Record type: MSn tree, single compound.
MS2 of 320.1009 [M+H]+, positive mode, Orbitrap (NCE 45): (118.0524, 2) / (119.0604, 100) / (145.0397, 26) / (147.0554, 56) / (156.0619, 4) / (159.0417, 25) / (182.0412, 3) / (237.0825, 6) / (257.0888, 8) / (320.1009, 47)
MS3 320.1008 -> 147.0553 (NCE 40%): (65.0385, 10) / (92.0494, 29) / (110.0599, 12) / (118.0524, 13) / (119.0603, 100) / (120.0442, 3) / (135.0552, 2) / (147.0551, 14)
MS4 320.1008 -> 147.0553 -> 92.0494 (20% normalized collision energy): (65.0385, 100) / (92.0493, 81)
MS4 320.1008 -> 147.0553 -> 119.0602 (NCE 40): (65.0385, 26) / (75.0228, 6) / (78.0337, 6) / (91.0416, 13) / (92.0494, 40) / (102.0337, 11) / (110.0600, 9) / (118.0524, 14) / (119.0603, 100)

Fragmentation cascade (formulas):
C16H13F3N3O+ -(C8H6F3N)-> C8H7N2O+ -(C2HNO)-> C6H6N+
C16H13F3N3O+ -(C8H6F3N)-> C8H7N2O+ -(CO)-> C7H7N2+
Proposed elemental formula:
C16H12F3N3O
What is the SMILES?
O=C(NCc1cccc(C(F)(F)F)c1)c1c[nH]c2ncccc12
Exam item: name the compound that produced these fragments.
N-{[3-(TRIFLUOROMETHYL)PHENYL]METHYL}-1H-PYRROLO[2,3-B]PYRIDINE-3-CARBOXAMIDE
